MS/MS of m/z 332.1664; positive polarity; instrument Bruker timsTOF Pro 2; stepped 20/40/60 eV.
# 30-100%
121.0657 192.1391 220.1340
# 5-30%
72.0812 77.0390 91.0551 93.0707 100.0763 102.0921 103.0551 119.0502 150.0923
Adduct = [M+H]+
Neutral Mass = 331.1584
Precursor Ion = C19H23FNO3+
Fragments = 102.0921 C5H12NO+; 100.0763 C5H10NO+; 77.0390 C6H5+; 72.0812 C4H10N+
Diagnostic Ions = 77.0390 = phenyl
Formula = C19H22FNO3
Rdbe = 9
Groups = amide, phenol, benzene ring, aryl fluoride
Smiles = CN(CCc1ccccc1O)C(=O)C(C)(C)Oc1ccc(F)cc1
